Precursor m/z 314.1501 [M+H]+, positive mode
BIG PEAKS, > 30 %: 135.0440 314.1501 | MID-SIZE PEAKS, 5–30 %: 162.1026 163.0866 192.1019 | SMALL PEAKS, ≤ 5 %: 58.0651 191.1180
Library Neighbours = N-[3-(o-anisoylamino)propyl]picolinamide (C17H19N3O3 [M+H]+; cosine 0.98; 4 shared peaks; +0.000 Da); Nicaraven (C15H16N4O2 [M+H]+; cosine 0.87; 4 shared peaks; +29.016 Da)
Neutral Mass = 313.1426
Candidate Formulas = C17H19N3O3 (+0.6 ppm), C11H25Cl2N5O (-2.5 ppm), C9H23N5O5S (+2.7 ppm); 18 CHNOPSFCl formulas within 5 ppm
Formula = C17H19N3O3
Fragments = 192.1019 C11H14NO2+, 163.0866 C9H11N2O+, 135.0440 C8H7O2+
Smiles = COc1cccc(C(=O)NCCCNC(=O)c2ccncc2)c1
Instrument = Orbitrap ID-X
Collision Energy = 20% (normalized)
